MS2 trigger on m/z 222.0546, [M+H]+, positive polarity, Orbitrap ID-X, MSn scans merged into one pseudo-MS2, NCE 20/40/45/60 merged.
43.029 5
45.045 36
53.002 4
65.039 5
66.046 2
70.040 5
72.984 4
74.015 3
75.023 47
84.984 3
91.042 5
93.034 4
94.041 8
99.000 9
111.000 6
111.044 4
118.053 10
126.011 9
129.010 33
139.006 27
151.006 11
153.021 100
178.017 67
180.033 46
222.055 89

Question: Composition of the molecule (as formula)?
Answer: C9H8ClN5
Question: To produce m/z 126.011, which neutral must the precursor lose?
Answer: C3H4N4
Question: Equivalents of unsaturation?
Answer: 8
Question: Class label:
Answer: Organoheterocyclic compounds > Triazines > Aminotriazines
Question: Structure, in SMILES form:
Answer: Nc1ncnc(Nc2ccc(Cl)cc2)n1
Question: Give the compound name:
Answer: Chlorazanil
